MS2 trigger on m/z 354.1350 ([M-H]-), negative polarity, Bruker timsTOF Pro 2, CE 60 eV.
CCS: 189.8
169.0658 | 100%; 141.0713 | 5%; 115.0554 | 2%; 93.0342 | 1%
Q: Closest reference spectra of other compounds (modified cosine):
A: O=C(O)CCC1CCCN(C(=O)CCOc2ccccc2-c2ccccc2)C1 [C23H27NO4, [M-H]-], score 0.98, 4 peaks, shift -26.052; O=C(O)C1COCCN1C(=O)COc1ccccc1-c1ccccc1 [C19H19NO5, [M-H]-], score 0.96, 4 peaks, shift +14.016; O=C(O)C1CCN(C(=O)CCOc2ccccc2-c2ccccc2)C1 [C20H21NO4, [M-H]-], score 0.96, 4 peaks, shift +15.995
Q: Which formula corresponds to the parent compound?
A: C20H21NO5
Q: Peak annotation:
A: 169.0658 C12H9O-, 141.0713 C11H9-
Q: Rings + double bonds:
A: 11
Q: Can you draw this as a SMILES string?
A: O=C(O)CC1COCCN1C(=O)COc1ccccc1-c1ccccc1
